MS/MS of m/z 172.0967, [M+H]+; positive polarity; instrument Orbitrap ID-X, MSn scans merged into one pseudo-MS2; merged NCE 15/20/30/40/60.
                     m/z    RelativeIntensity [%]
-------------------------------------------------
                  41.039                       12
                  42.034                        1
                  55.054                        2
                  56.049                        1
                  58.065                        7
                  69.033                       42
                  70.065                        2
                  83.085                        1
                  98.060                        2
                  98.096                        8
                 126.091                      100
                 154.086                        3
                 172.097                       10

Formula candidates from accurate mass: C8H13NO3 (-0.7 ppm). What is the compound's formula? C8H13NO3. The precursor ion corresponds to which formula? C8H14NO3+. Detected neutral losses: CH2O2 (formic acid (or H2O + CO)) to 126.091. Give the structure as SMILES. OC(=O)C(CC)N1CCCC1=O. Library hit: 2-(2-oxopyrrolidin-1-yl)butanoic Acid.
